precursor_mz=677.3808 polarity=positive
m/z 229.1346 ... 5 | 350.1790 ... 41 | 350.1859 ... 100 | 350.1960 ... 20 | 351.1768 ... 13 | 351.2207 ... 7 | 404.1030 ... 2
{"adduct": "[2M+Na]+", "formula": "C19H25N3O2", "precursor_ion": "C38H50N6NaO4+", "smiles": "Cc1cc(C)c(C(=O)N2CCC(CN(C)Cc3cccnc3)C2)o1", "instrument": "Bruker timsTOF Pro 2", "collision_energy": "40 eV", "ccs": "256.2"}
